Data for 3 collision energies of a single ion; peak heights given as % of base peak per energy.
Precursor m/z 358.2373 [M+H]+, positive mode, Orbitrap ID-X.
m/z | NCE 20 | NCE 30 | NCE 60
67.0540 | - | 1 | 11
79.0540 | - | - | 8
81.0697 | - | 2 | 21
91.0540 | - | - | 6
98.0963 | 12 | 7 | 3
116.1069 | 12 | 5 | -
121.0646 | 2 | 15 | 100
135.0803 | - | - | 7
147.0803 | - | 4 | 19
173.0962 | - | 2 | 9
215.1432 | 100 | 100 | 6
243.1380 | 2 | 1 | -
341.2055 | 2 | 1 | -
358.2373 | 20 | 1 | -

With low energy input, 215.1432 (C15H19O+) is the prominent product ion; with high energy input, 121.0646 (C8H9O+) is.
Q: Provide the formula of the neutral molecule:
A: C22H31NO3
Q: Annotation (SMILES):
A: O(C)c1cccc(CC2(C(=O)NC3CCCCC3O)CC3CCC2C3)c1
